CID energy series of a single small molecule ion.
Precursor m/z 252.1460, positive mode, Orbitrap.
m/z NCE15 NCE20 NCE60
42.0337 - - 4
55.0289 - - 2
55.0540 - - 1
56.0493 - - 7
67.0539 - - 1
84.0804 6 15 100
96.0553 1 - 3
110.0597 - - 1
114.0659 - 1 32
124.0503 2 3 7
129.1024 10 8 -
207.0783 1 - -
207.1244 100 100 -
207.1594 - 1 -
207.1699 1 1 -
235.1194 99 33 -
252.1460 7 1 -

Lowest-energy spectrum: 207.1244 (C10H15N4O+) on top. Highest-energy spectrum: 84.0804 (C5H10N+) on top.
What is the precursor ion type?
[M+H]+
Determine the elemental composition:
C11H17N5O2
Can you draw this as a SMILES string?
[nH]1nc(CC(=O)N2CCCCC2C(N)=O)nc1C
